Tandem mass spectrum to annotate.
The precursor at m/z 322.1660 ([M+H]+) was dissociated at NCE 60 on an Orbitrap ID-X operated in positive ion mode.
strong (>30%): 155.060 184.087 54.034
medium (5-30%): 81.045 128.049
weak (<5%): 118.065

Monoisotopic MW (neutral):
321.1590
Which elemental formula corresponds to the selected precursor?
C18H20N5O+
Formula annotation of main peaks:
184.087 C11H10N3+; 155.060 C10H7N2+; 81.045 C4H5N2+; 54.034 C3H4N+
What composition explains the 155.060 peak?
C10H7N2+
Which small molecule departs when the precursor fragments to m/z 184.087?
C7H10N2O
Which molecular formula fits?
C18H19N5O
Index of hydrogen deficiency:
12
Please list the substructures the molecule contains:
methoxy, aniline nitrogen, benzene ring, pyrazole, pyrimidine
Best-matching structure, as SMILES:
COC1(c2ccnn2C)CN(c2ccnc(-c3ccccc3)n2)C1
